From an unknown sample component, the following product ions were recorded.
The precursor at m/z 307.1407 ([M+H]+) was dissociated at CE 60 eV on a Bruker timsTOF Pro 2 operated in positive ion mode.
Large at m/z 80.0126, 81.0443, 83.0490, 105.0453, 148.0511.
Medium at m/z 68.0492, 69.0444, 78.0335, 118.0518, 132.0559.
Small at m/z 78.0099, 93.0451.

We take [M+H]+, so the intact neutral weighs 307.1407 - 1.0073 = 306.1334 Da.
Of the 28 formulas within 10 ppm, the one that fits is C14H18N4O4 (+2.0 ppm, RDBE 8).
The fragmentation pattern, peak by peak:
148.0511 C7H6N3O+, loss of C7H13NO3
132.0559 C7H6N3+, loss of C7H13NO4
105.0453 C6H5N2+, loss of C8H14N2O4
83.0490 C5H7O+, loss of C9H12N4O3
81.0443 C4H5N2+, loss of C10H14N2O4
80.0126 C4H2NO+, loss of C10H17N3O3
69.0444 C3H5N2+, loss of C11H14N2O4
Each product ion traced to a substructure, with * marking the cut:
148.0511 *c1cc(Cn2cccn2)on1
83.0490 *C1CCOCC1*
81.0443 *Cn1cccn1
80.0126 *Cc1cc(*)no1
Assigned: rac-N-[(3R,4R)-4-methoxyoxan-3-yl]-5-[(1H-pyrazol-1-yl)methyl]-1,2-oxazole-3-carboxamide / C14H18N4O4 / COC1CCOCC1NC(=O)c1cc(Cn2cccn2)on1
Remember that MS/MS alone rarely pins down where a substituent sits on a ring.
